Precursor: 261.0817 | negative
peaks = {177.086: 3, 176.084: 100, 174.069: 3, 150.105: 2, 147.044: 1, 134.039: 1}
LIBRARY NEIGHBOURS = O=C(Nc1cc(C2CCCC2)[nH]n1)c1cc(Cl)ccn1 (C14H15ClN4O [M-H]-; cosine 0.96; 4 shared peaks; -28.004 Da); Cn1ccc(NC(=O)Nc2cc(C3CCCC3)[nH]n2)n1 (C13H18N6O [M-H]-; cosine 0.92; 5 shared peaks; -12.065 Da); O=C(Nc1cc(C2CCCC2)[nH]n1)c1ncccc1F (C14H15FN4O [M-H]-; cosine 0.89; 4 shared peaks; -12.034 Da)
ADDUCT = [M-H]-
FORMULA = C12H14N4OS
SMILES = C1CCC(c2cc(NC(=O)c3cscn3)n[nH]2)C1
INSTRUMENT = Bruker timsTOF Pro 2
COLLISION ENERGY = 40 eV
CCS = 166.3
